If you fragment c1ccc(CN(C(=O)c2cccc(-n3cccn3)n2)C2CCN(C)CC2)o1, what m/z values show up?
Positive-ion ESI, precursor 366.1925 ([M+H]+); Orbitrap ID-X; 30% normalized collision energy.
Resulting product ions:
m/z	Int.	Annotation
81.0331	1.00	C5H5O+
96.0803	0.29	C6H10N+
98.0960	0.25	C6H12N+
241.1085	0.04	C13H13N4O+
